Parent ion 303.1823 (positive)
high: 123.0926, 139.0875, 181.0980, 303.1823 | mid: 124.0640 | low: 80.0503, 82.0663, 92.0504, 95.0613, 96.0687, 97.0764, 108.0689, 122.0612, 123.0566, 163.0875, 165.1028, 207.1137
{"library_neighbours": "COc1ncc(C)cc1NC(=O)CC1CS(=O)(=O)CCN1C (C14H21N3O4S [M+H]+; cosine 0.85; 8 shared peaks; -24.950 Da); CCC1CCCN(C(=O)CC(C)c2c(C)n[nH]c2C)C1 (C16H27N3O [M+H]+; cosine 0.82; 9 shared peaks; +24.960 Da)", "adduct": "[M+H]+", "formula": "C16H22N4O2", "rdbe": "8", "smiles": "COc1ccc(C)nc1NC(=O)CC(C)c1c(C)n[nH]c1C", "name": "3-(3,5-dimethyl-1H-pyrazol-4-yl)-N-(3-methoxy-6-methylpyridin-2-yl)butanamide", "instrument": "Bruker timsTOF Pro 2", "collision_energy": "20/40/60 eV combined", "ccs": "167.4"}
